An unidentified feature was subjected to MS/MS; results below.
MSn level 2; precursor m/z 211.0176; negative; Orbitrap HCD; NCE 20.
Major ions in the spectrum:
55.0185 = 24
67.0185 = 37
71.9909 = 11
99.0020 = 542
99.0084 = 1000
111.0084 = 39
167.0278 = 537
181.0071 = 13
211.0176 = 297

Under [M-H]-, neutral M equals 211.0176 + 1.0073 = 212.0249 Da.
Taking C8H8N2O3S from the 9 candidates at 5 ppm (-3.2 ppm error, RDBE 6).
Peak-by-peak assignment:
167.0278 C7H7N2OS-, loss of carbon dioxide (CO2)
111.0084 C5H3O3-, loss of C3H4N2S
99.0084 C4H3O3-, loss of C4H4N2S
99.0020 C3H3N2S-, loss of C5H4O3
67.0185 C4H3O-, loss of C4H4N2O2S
Which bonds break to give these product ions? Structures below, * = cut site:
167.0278 *C1CC(=O)N(c2nccs2)C1
111.0084 *CC(CC(*)=O)C(=O)O
99.0084 *C(=O)CC(*)C(=O)O
99.0020 *N(*)c1nccs1
The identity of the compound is O=C(O)C1CC(=O)N(c2nccs2)C1, formula C8H8N2O3S.
Stereochemistry: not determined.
